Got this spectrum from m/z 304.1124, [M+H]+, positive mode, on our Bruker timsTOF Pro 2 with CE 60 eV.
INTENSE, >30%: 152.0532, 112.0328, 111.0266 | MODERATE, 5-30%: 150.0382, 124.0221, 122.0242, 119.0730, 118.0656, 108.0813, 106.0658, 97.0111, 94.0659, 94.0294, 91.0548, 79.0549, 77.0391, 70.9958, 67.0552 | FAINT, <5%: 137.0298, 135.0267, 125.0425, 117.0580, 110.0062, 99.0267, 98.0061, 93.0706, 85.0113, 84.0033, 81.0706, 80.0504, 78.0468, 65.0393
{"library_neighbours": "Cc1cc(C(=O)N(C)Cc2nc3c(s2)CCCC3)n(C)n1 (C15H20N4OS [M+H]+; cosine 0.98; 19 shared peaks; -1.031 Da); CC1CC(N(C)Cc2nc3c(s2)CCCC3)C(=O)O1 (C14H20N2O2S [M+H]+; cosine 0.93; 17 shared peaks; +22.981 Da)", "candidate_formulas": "C15H17N3O2S (+3.2 ppm), C12H21N3O2S2 (-7.9 ppm), C8H18FN3O8 (-8.8 ppm); 45 CHNOPSFCl formulas within 10 ppm", "formula": "C15H17N3O2S", "fragments": "152.0532 C8H10NS+, 150.0382 C8H8NS+, 124.0221 C6H6NS+, 122.0242 C6H4NO2+, 94.0294 C5H4NO+", "groups": "amide; pyridine; thiazole", "smiles": "CN(Cc1nc2c(s1)CCCC2)C(=O)c1ccc[nH]c1=O"}
